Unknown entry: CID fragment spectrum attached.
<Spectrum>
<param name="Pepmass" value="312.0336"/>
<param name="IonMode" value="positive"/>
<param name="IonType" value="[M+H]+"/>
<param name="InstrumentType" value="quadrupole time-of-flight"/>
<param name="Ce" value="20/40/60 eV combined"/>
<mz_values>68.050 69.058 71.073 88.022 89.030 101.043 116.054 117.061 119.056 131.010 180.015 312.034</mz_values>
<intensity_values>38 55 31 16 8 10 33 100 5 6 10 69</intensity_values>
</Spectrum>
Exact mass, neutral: 311.0262
Any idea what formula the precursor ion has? C11H13F3NO2S2+
Dominant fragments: 117.061 C5H11NS+; 116.054 C5H10NS+; 71.073 C4H9N+; 69.058 C4H7N+; 68.050 C4H6N+
Assign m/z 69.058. C4H7N+
Which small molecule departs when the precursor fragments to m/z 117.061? C6H2F3O2S
Predicted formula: C11H12F3NO2S2
Unsaturation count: 5
What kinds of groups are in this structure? sulfonamide, thioether, benzene ring, aryl fluoride
Elucidated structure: O=S(=O)(c1cc(F)c(F)cc1F)N1CCCSCC1
